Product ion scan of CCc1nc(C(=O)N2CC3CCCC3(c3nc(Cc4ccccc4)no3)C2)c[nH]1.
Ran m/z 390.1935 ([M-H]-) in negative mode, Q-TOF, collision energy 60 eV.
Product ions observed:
94.053 (34) "C5H6N2-"
95.062 (151) "C5H7N2-"
122.047 (37)
131.061 (249) "C8H7N2-"
135.057 (49) "C7H7N2O-"
176.083 (999) "C9H10N3O-"
177.090 (63)
230.129 (59) "C13H16N3O-"
268.147 (26) "C16H18N3O-"
Collision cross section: 206.6
